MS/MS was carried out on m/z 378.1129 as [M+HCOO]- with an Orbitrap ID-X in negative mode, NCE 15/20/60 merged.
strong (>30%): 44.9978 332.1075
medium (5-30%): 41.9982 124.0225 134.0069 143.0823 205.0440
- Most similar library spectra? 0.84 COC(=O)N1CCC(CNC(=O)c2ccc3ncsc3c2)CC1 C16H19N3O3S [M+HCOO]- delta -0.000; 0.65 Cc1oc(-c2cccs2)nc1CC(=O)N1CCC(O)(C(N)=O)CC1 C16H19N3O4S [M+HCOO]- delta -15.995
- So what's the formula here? C16H19N3O3S
- Fragmentation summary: 332.1075 C16H18N3O3S-, 205.0440 C10H9N2OS-, 143.0823 C6H11N2O2-, 134.0069 C7H4NS-, 41.9982 CNO-
- Observed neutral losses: CH2O2 (formic acid from the adduct) to 332.1075
- Propose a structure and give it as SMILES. NC(=O)C1(O)CCN(C(=O)CCc2nc3ccccc3s2)CC1
